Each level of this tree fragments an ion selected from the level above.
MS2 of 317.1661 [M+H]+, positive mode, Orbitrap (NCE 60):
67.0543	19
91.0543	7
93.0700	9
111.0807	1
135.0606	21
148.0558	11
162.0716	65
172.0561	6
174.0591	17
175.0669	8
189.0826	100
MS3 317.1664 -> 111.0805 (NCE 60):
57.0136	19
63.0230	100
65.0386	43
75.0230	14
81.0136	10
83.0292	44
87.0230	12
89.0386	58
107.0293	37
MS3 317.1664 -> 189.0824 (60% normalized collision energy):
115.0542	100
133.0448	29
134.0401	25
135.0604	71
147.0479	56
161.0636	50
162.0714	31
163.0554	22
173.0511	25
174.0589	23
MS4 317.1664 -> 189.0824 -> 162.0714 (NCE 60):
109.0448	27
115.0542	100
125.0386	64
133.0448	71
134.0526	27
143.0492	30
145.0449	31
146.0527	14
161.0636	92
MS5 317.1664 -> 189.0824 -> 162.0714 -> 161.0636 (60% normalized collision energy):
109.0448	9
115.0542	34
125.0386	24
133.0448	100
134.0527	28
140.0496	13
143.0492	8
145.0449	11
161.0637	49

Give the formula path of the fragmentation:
C18H22FN2O2+ -(C11H11FN2O)-> C7H11O+
C18H22FN2O2+ -(C7H12O2)-> C11H10FN2+ -(CHN)-> C10H9FN+ -(H)-> C10H8FN+
{"formula": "C18H21FN2O2", "class": "Organoheterocyclic compounds > Isoindoles and derivatives > Isoindoles", "smiles": "OC1CCC(C(O)CC2c3c(F)cccc3-c3cncn32)CC1"}
